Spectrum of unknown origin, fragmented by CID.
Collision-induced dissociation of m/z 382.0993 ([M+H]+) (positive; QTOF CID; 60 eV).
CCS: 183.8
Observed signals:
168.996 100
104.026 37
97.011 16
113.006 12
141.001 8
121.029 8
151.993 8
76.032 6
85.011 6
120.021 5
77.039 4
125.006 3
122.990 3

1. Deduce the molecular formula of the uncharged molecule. C17H20ClN3O3S
2. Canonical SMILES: CCCS(=O)(=O)c1ccccc1C(=O)N1CCC(n2cc(Cl)cn2)C1
